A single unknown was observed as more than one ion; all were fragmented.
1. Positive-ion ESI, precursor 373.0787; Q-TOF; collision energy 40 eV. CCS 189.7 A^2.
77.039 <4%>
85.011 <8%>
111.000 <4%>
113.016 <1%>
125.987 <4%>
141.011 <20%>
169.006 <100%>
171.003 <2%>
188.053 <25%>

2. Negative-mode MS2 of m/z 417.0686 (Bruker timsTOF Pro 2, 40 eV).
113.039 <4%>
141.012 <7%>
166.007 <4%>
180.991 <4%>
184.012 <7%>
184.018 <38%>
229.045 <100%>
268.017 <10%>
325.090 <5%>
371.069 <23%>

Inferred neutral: 372.0714 from 373.0787 as [M+H]+; 372.0704 from 417.0686 as [M+HCOO]-
Formula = C19H17ClN2O2S
Fragments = from the [M+HCOO]- precursor, 229.045 C12H9N2OS-; 184.018 C8H7ClNO2-; 166.007 C8H5ClNO-
Smiles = COc1cc(C(=O)NCCc2csc(-c3ccccc3)n2)ccc1Cl
